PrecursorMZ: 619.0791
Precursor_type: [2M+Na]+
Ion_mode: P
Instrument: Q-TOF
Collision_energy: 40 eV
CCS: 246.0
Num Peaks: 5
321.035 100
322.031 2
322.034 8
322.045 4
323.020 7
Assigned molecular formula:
C12H14N2O3S2
